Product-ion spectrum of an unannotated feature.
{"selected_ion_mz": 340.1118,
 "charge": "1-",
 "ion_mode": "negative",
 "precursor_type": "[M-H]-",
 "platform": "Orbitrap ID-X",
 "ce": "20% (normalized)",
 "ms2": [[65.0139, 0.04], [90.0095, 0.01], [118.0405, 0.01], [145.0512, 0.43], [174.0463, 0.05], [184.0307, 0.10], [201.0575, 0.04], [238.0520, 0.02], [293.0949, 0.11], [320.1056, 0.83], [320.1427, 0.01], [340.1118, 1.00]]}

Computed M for [M-H]-: 340.1118 + 1.0073 = 341.1191
Exam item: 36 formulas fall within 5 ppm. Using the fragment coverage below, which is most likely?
C10H20F5N3O2S -1.6 ppm, 63%
C9H21FN7O2PS -2.4 ppm, 71%
C16H13F2N7 -2.9 ppm, 95%
C18H16F5N -3.6 ppm, 65%
C14H22ClF2NO4 -4.3 ppm, 63%
Formula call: C16H13F2N7 | -2.9 ppm | RDBE 13
With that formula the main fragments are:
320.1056 C16H11FN7-, loss of hydrogen fluoride (FH)
293.0949 C15H10FN6-, loss of CH2FN
184.0307 C10H3FN3-, loss of C6H9FN4
Conclusion: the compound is CCc1nn(-c2cc(Nc3c(F)cccc3F)ncn2)c(N)c1C#N, formula C16H13F2N7.
